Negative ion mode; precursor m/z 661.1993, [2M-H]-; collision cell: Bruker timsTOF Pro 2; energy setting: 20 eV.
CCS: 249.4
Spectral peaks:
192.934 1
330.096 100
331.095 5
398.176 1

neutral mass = 331.1031
formula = C15H16F3NO4
precursor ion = C30H31F6N2O8-
fragments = 330.096 C15H15F3NO4-
